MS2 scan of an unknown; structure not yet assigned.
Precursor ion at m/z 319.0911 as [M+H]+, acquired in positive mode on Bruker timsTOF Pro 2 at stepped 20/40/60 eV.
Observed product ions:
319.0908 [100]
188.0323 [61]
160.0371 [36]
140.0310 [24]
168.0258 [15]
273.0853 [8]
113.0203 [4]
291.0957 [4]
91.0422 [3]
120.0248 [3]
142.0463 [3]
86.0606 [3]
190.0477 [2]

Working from [M+H]+: M = 319.0911 - 1.0073 = 318.0838 Da.
Of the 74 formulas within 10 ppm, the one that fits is C13H13F3N2O4 (+3.4 ppm, RDBE 7).
Subformula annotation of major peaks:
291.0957 C12H14F3N2O3+, loss of carbon monoxide (CO)
273.0853 C12H12F3N2O2+, loss of formic acid (or H2O + CO) (CH2O2)
188.0323 C8H5F3NO+, loss of C5H9NO3
168.0258 C8H4F2NO+, loss of C5H10FNO3
160.0371 C7H5F3N+, loss of C6H9NO4
140.0310 C7H4F2N+, loss of C6H10FNO4
91.0422 C6H5N+, loss of C7H9F3NO4
Answer: C13H13F3N2O4, Cc1nc(C(F)(F)F)ccc1C(=O)NC1CCOC1C(=O)O
